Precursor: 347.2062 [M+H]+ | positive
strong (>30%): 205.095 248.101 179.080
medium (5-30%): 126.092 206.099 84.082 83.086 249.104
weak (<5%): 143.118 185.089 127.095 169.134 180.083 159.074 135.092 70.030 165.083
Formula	C16H25F3N4O
Fragments	248.101 C10H13F3N3O+, 205.095 C9H12F3N2+, 179.080 C7H10F3N2+
Smiles	Cc1nn(CC(F)(F)F)c(C)c1C(C)NC(=O)N1CCCC1(C)C
Name	N-{1-[3,5-dimethyl-1-(2,2,2-trifluoroethyl)-1H-pyrazol-4-yl]ethyl}-2,2-dimethylpyrrolidine-1-carboxamide
Instrument	Bruker timsTOF Pro 2
Collision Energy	40 eV
Ccs	180.1
